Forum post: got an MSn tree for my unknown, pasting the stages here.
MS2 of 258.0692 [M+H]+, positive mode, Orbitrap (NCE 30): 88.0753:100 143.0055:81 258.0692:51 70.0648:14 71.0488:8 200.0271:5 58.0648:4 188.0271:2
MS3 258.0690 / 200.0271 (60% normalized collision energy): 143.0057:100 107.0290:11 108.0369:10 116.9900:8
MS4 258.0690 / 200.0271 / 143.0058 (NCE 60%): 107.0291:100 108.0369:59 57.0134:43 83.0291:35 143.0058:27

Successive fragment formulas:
C12H14ClFNO2+, minus C3H6O gives C9H8ClFNO+, minus C2H3NO gives C7H5ClF+
Which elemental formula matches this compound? C12H13ClFNO2
Output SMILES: O=C(Cc1c(F)cccc1Cl)N1CC(CO)C1
